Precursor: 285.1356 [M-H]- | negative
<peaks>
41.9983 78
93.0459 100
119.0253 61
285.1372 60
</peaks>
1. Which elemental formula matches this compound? C15H18N4O2
2. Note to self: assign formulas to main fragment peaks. 119.0253 C6H3N2O-; 93.0459 C5H5N2-; 41.9983 CNO-
3. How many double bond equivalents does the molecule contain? 9
4. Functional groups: amide, pyridine, pyrazole
5. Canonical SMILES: Cn1cc(C(=O)Nc2ccncc2)c(C2CCOCC2)n1
6. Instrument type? Orbitrap ID-X
7. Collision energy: NCE 45
